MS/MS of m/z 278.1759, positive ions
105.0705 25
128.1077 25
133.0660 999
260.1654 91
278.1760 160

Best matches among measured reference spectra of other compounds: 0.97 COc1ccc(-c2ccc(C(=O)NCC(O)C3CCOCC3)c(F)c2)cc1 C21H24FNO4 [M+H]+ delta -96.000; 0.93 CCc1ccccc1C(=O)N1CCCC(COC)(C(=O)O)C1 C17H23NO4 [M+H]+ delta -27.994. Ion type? [M+H]+. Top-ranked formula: C16H23NO3. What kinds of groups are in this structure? amide, alcohol, benzene ring. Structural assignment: CCc1ccccc1C(=O)NCC(CO)C1CCOC1. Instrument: Bruker timsTOF Pro 2. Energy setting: 20 eV. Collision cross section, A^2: 164.3.
